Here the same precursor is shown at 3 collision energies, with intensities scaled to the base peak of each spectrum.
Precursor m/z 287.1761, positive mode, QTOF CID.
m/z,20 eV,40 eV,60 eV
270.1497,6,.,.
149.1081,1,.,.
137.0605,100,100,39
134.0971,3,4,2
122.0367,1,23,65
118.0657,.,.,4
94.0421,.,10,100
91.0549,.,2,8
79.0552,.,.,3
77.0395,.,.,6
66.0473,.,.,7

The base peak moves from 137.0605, C8H9O2+, at the lowest energy to 94.0421, C6H6O+, at the highest.
ADDUCT: [M+H]+
FRAGMENTS: 137.0605 C8H9O2+; 122.0367 C7H6O2+; 94.0421 C6H6O+
FORMULA: C17H22N2O2
SMILES: COc1ccc(CNCc2cccc(N(C)C)c2)cc1O
